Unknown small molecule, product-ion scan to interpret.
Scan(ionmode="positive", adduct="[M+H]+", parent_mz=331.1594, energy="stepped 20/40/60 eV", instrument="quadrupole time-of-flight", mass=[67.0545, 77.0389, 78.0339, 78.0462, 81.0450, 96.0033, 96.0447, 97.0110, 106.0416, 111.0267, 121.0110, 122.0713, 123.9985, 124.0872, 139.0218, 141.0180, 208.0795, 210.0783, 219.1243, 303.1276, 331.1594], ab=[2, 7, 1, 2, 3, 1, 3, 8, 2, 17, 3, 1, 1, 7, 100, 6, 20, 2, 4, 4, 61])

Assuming [M+H]+, what neutral mass results? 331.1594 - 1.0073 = 330.1521 Da.
Against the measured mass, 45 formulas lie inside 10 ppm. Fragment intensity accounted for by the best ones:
C14H23FN4O2S -1.4 ppm, 99%
C17H22N4OS +2.1 ppm, 97%
C15H27N2O2PS -2.9 ppm, 88%
C14H26N4OS2 -8.1 ppm, 94%
Fragment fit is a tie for C17H22N4OS and C14H23FN4O2S. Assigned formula C17H22N4OS (+2.1 ppm, RDBE 9).
Breaking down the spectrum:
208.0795 C11H14NOS+, loss of C6H9N3
139.0218 C7H7OS+, loss of C10H16N4
124.0872 C6H10N3+, loss of C11H13NOS
111.0267 C6H7S+, loss of C11H16N4O
97.0110 C5H5S+, loss of C12H18N4O
Substructures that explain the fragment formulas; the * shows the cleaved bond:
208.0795 *C1CCN(C(=O)c2sccc2CC)C1
139.0218 *C(=O)c1sccc1CC
124.0872 *N(C)Cc1ncccn1
111.0267 *c1sccc1CC
What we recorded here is 1-(3-ethylthiophene-2-carbonyl)-N-methyl-N-[(pyrimidin-2-yl)methyl]pyrrolidin-3-amine, with formula C17H22N4OS and SMILES CCc1ccsc1C(=O)N1CCC(N(C)Cc2ncccn2)C1.
